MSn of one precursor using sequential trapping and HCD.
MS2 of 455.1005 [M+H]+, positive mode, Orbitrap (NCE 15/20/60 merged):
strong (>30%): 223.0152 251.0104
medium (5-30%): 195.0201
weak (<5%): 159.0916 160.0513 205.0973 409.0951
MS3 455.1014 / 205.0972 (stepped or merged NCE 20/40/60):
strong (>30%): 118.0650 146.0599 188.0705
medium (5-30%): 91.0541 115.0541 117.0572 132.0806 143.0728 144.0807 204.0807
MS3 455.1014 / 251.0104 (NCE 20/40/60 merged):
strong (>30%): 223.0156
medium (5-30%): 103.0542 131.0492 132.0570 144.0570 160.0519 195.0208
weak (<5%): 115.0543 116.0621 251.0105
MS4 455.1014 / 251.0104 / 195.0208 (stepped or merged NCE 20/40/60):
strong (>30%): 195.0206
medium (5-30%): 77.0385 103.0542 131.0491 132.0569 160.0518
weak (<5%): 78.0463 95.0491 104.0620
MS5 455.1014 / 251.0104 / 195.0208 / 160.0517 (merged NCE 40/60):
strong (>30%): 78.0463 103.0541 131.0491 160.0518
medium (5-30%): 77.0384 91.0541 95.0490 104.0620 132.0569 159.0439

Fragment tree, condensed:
C23H20ClN2O6+, minus C12H7ClO4 gives C11H13N2O2+
C23H20ClN2O6+, minus C11H12N2O2 gives C12H8ClO4+, minus C2O2 gives C10H8ClO2+, minus Cl gives C10H8O2+
formula: C23H19ClN2O6
class: Organic acids and derivatives / Carboxylic acids and derivatives
smiles: Cc1c(CC(=O)NC(Cc2c[nH]c3ccccc23)C(=O)O)c(=O)oc2cc(O)c(Cl)cc12
